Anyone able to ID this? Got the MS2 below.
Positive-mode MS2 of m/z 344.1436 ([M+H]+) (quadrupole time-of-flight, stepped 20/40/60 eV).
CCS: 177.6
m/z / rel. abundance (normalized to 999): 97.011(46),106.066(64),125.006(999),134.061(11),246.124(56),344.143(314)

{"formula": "C18H21N3O2S", "smiles": "c1(C)ccc(C(=O)N2CCN(C(=O)c3ncccc3CC)CC2)s1"}
